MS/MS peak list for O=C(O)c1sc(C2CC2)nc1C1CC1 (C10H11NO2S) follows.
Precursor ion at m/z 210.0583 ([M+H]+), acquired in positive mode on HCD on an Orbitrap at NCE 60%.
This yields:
<peakList>
<peak mz="43.018" ab="7"/>
<peak mz="44.979" ab="30"/>
<peak mz="53.038" ab="65"/>
<peak mz="55.054" ab="7"/>
<peak mz="58.995" ab="11"/>
<peak mz="65.038" ab="30"/>
<peak mz="68.049" ab="19"/>
<peak mz="68.979" ab="28"/>
<peak mz="70.995" ab="12"/>
<peak mz="81.033" ab="5"/>
<peak mz="84.002" ab="4"/>
<peak mz="85.010" ab="26"/>
<peak mz="97.010" ab="100"/>
<peak mz="98.006" ab="5"/>
<peak mz="130.065" ab="14"/>
<peak mz="131.073" ab="5"/>
</peakList>
